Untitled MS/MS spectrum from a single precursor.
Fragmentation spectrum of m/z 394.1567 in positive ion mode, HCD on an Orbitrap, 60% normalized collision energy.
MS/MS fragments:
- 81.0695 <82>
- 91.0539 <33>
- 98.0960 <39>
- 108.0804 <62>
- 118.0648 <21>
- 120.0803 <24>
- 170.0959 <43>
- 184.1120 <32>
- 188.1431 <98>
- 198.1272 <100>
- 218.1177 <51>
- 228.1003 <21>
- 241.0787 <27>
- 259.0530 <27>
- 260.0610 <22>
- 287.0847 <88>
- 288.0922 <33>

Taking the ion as [M+H]+, the neutral mass is 394.1567 - 1.0073 = 393.1494 Da.
Formula: C22H23N3O2S, -4.3 ppm, RDBE 13 (one of 60 candidates at 5 ppm).
Here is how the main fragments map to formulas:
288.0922 C15H16N2O2S+, loss of C7H8N
287.0847 C15H15N2O2S+, loss of C7H9N
218.1177 C13H16NO2+, loss of C9H8N2S
108.0804 C7H10N+, loss of C15H14N2O2S
98.0960 C6H12N+, loss of C16H12N2O2S
91.0539 C7H7+, loss of C15H17N3O2S
81.0695 C6H9+, loss of C16H15N3O2S
Annotation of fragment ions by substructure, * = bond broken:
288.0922 *C1=NC(=S)N(c2cccc(C(=O)O)c2)C12CCCCC2
287.0847 *C1=NC(=S)N(c2cccc(C(=O)O)c2)C12CCCCC2
218.1177 *N(c1cccc(C(=O)O)c1)C1(*)CCCCC1
108.0804 *Nc1cccc(C)c1
The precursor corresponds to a C22H23N3O2S species with structure Cc1cccc(NC2=NC(=S)N(c3cccc(C(=O)O)c3)C23CCCCC3)c1.
